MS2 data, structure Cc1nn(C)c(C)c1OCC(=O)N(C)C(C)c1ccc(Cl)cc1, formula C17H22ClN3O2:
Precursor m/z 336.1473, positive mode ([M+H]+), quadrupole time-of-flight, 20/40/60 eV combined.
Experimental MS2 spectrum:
tall: m/z 103.055 [C8H7+] 139.031 [C8H8Cl+] 336.148 [C17H23ClN3O2+]
medium: m/z 77.039 [C6H5+] 125.071 [C6H9N2O+] 127.087 [C6H11N2O+] 129.103 198.124 [C9H16N3O2+]
short: m/z 97.076 [C5H9N2+] 109.076 [C6H9N2+] 139.087 [C7H11N2O+]
CCS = 176.3
